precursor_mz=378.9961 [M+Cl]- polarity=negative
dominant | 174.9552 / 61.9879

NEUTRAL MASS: 344.0265
CANDIDATE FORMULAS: C13H14Cl2N4OS (+0.5 ppm), C19H5F5O (+1.9 ppm), C12H13F4O3PS (+2.3 ppm), C11H19Cl2N2O2PS (-4.3 ppm), C10H11ClF6O4 (+4.9 ppm); 70 CHNOPSFCl formulas within 5 ppm
FORMULA: C13H14Cl2N4OS
INSTRUMENT: Orbitrap ID-X
COLLISION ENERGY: NCE 20
